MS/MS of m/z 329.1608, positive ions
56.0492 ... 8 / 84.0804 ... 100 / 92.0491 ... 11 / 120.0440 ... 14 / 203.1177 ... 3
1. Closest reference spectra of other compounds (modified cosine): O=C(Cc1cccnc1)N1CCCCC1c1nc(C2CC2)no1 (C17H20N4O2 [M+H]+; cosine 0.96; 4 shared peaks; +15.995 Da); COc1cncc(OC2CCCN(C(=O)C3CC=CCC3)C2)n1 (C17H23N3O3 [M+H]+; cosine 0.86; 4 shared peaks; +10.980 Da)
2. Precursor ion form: [M+H]+
3. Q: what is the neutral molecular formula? C17H20N4O3
4. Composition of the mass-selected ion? C17H21N4O3+
5. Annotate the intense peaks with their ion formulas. 120.0440 C7H6NO+; 92.0491 C6H6N+; 84.0804 C5H10N+
6. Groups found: amide, methoxy, pyridine, piperidine
7. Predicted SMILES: COc1nccnc1OC1CCCN(C(=O)Cc2cccnc2)C1
8. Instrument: Orbitrap ID-X
9. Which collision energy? NCE 60%
